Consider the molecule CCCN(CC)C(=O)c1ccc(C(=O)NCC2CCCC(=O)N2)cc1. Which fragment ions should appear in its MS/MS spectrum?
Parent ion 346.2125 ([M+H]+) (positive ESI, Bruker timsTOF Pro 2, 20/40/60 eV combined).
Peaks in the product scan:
ms2:
  77.039: 5  # C6H5+
  91.054: 3  # C7H7+
  103.018: 3  # C7H3O+
  104.026: 6
  105.034: 23  # C7H5O+
  105.071: 4
  133.089: 5  # C9H11N+
  147.068: 3  # C9H9NO+
  161.084: 5  # C10H11NO+
  162.056: 3  # C9H8NO2+
  162.128: 5  # C11H16N+
  190.123: 3  # C12H16NO+
  218.118: 100  # C13H16NO2+
  259.108: 16  # C14H15N2O3+
  328.202: 64  # C19H26N3O2+
  346.213: 50  # C19H28N3O3+
Collision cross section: 182.7
